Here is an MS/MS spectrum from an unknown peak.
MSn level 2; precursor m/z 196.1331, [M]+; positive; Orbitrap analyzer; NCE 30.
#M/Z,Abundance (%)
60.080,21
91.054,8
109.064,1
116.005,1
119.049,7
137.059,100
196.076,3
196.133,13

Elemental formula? C11H18NO2+
Structure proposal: C[N+](C)(C)CCc1ccc(O)c(O)c1
Exam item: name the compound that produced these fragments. Coryneine
